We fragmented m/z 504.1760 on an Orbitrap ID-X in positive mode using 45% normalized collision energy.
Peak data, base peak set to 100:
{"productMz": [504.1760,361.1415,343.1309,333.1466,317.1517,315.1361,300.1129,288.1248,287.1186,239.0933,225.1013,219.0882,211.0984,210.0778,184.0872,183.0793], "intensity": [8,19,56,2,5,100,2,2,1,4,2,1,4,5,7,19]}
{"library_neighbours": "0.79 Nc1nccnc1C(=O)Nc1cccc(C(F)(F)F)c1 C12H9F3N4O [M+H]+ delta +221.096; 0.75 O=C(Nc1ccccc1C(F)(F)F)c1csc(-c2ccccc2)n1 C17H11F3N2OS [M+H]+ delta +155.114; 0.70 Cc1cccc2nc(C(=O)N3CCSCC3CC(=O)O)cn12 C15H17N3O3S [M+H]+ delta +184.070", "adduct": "[M+H]+", "candidate_formulas": "C17H31F2N5O6S2 (+0.7 ppm), C16H29F3N7O4PS (-0.8 ppm), C26H20F3N7O (+1.2 ppm), C30H27ClFNO3 (+4.7 ppm); 178 CHNOPSFCl formulas within 5 ppm", "formula": "C26H20F3N7O", "fragments": "210.0778 C11H8N5+", "class": "Anilides", "smiles": "Cc1ccc(C(=O)Nc2cccc(C(F)(F)F)c2)cc1Nc1nc(-c2cccnc2)nc2nn(C)cc12", "name": "NVP-BHG712 isomer"}
